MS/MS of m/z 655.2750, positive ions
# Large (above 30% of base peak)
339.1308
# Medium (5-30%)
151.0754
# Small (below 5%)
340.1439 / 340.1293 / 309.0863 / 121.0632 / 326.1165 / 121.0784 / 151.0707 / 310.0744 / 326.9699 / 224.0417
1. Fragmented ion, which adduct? [2M+Na]+
2. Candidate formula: C17H20N2O4
3. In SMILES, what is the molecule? COc1ccc(OC)c(CN(C(=O)c2cc(C)no2)C2CC2)c1
4. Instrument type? Bruker timsTOF Pro 2
5. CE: 60 eV
6. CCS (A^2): 250.6
